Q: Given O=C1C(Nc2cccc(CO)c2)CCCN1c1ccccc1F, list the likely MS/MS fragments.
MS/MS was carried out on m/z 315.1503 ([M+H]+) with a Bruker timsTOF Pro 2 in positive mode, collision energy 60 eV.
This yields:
122.0406: 100% <C7H5FN+>; 130.0655: 96% <C9H8N+>; 143.0734: 82% <C10H9N+>; 89.0386: 69% <C7H5+>; 164.0880: 69% <C10H11FN+>; 144.0807: 65% <C10H10N+>; 95.0296: 40% <C6H4F+>; 77.0384: 37% <C6H5+>; 117.0583: 33%; 94.0657: 33% <C6H8N+>; 115.0546: 28% <C9H7+>; 124.0560: 23% <C7H7FN+>; 162.0720: 23% <C10H9FN+>; 91.0546: 21% <C7H7+>; 118.0647: 18% <C8H8N+>; 176.1074: 17% <C11H14NO+>; 107.0498: 17%; 148.0560: 14% <C9H7FN+>; 106.0656: 14% <C7H8N+>; 157.0890: 12% <C11H11N+>
